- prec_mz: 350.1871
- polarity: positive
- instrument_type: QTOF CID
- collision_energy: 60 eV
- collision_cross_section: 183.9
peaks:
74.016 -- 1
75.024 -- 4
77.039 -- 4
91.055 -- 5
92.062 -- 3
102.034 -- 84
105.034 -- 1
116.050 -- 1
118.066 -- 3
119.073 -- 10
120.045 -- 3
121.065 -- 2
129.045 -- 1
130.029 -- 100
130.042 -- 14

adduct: [M+H]+
formula: C21H23N3O2
smiles: CC1CN(Cc2cccc(CNC(=O)c3cccc(C#N)c3)c2)CCO1
